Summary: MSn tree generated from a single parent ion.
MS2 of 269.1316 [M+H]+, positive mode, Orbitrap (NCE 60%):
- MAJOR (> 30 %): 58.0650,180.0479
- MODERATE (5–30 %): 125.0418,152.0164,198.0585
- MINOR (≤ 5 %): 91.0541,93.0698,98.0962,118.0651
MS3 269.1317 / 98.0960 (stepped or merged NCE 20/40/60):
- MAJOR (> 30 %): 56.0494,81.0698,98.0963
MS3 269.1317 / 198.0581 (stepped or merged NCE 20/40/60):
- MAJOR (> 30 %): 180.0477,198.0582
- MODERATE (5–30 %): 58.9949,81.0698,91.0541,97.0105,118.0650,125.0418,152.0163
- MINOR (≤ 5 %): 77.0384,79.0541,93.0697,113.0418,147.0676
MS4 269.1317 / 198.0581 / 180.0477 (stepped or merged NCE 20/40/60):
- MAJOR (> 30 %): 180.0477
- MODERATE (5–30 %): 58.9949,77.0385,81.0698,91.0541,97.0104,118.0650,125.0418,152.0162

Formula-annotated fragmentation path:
C13H21N2O2S+, minus C7H9NO2S gives C6H12N+
C13H21N2O2S+, minus C4H9N gives C9H12NO2S+, minus H2O gives C9H10NOS+
1. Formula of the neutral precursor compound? C13H20N2O2S
2. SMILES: c1(C(=O)OC)c(N)sc2c1CC(C)(C)NC2(C)C
